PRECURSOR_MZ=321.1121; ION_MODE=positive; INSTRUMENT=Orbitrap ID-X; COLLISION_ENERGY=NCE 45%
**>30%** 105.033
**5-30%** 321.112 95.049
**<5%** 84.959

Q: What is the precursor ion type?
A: [M+H]+
Q: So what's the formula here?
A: C20H16O4
Q: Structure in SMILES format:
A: O=C(Oc1ccc2c3c(c(=O)oc2c1)CCCC3)c1ccccc1
